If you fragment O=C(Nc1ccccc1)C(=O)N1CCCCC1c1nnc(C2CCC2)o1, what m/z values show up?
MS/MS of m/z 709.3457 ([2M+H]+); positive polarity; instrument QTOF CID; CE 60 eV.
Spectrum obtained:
- dominant [>30%]: 84.083 [C5H10N+] 234.088 [C11H12N3O3+] 313.073
CCS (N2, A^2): 252.7
